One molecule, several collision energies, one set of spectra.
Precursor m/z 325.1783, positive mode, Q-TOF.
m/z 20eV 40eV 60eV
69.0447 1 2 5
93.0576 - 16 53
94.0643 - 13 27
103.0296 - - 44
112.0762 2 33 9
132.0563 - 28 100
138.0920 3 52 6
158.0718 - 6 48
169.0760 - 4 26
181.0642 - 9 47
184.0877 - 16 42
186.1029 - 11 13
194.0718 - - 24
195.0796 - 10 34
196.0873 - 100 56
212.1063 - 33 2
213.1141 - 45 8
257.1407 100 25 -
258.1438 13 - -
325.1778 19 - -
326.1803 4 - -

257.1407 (C14H17N4O+) is most intense at low collision energy but is overtaken by 132.0563 (C7H6N3+) at high collision energy.
- Which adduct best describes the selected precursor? [M+H]+
- What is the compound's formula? C17H20N6O
- Suggested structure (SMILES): N#Cc1ccc(N2CCC(C(=O)NCCn3ccnc3)CC2)nc1
